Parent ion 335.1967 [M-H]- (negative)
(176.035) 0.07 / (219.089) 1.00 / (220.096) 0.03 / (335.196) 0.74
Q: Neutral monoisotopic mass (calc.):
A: 336.2049
Q: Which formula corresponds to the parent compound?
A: C18H28N2O4
Q: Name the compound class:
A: Organic oxygen compounds > Organooxygen compounds > Carbonyl compounds
Q: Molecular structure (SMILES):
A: CCCC(=O)Nc1ccc(OCC(O)CNC(C)C)c(C(C)=O)c1
Q: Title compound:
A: acebutolol
Q: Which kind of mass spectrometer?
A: Orbitrap ID-X
Q: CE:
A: 20% (normalized)
